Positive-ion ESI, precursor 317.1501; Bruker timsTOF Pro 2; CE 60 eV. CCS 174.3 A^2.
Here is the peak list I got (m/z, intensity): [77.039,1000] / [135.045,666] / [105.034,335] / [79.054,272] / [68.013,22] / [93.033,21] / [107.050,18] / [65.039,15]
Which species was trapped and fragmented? [M+H]+. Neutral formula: C17H20N2O4. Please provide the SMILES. CCN(Cc1cccc2c1OCO2)C(=O)c1cc(C(C)C)no1.
